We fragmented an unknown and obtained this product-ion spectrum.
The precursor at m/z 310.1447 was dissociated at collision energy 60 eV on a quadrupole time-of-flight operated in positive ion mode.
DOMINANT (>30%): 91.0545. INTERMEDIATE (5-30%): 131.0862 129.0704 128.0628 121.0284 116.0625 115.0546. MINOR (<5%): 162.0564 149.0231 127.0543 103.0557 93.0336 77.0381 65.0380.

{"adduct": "[M+H]+", "formula": "C19H19NO3", "rdbe": "11", "smiles": "CN(C(=O)c1ccc(C(=O)O)cc1)C1CCc2ccccc2C1", "name": "4-[methyl(1,2,3,4-tetrahydronaphthalen-2-yl)carbamoyl]benzoic acid"}
